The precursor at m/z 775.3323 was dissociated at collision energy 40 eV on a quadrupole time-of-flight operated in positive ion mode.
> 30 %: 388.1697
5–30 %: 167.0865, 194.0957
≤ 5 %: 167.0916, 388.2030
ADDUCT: [2M+H]+
FORMULA: C20H25N3O3S
FRAGMENTS: 194.0957 C6H16N3O2S+, 167.0865 C13H11+
GROUPS: amide, sulfonamide, benzene ring, piperazine
SMILES: CN(C)S(=O)(=O)N1CCN(C(=O)Cc2ccc(-c3ccccc3)cc2)CC1
